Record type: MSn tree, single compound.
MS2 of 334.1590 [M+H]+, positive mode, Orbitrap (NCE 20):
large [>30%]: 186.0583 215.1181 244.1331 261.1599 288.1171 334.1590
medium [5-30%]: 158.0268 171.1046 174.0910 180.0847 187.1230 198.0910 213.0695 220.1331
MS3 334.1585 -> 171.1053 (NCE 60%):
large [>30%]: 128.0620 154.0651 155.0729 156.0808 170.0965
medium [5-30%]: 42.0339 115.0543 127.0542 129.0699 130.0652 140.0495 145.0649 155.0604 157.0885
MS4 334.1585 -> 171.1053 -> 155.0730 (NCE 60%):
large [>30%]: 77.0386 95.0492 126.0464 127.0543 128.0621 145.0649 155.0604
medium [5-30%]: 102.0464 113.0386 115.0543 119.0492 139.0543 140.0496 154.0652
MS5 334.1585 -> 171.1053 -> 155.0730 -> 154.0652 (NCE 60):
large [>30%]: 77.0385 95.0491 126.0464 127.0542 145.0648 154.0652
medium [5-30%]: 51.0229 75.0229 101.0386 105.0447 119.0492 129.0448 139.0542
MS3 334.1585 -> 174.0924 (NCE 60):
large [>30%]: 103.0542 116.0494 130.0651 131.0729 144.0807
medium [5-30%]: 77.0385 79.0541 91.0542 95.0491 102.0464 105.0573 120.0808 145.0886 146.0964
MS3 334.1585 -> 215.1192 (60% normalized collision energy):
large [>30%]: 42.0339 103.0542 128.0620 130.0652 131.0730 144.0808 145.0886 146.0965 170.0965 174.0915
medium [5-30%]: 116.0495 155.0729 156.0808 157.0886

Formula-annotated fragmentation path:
C17H24N3O2S+ -(C5H11N2O2S)-> C12H13N+ -(CH4)-> C11H9N+ -(H)-> C11H8N+
C17H24N3O2S+ -(C4H9NOS)-> C13H15N2O+
formula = C17H23N3O2S
smiles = CCOC(=O)C1=C(C)NC(SC)=NC1c1ccc(N(C)C)cc1
